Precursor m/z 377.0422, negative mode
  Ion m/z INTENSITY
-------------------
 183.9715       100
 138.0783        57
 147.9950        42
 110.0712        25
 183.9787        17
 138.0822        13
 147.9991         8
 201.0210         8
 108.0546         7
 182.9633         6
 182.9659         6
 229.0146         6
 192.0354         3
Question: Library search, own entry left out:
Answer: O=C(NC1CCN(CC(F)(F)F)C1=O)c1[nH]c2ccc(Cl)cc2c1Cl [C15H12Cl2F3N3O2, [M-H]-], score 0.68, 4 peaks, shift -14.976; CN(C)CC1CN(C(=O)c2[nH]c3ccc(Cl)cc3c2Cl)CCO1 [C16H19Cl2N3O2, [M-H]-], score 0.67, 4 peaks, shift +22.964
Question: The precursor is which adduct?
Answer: [M-H]-
Question: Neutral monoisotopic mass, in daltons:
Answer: 378.0511
Question: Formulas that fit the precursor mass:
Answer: C14H12Cl2N8O (-4.3 ppm), C14H12FN6O2PS (+8.1 ppm), C16H12ClFN4O4 (-9.6 ppm); 193 CHNOPSFCl formulas within 10 ppm
Question: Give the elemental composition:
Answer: C14H12Cl2N8O
Question: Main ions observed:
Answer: 138.0783 C5H8N5-; 110.0712 C5H8N3-; 108.0546 C5H6N3-
Question: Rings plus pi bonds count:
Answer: 12
Question: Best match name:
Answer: 5-{1-[1-(2,3-dichlorophenyl)-1H-1,2,3-triazole-5-carbonyl]pyrrolidin-2-yl}-1H-1,2,3,4-tetrazole
Question: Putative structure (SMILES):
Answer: O=C(c1cnnn1-c1cccc(Cl)c1Cl)N1CCCC1c1nnn[nH]1
Question: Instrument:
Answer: Bruker timsTOF Pro 2
Question: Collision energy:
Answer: 60 eV
Question: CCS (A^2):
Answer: 178.9
